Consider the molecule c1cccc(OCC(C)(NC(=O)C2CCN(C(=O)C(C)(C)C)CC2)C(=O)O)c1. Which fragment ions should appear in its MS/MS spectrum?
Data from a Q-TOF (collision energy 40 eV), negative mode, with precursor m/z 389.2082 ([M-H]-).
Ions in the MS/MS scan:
> 30 %: 93.0345 [C6H5O-] 251.1771 [C14H23N2O2-]. 5–30 %: 100.0766 [C5H10NO-] 150.0925 [C9H12NO-] 168.1387 [C10H18NO-]. ≤ 5 %: 194.1175 [C11H16NO2-].
CCS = 201.8
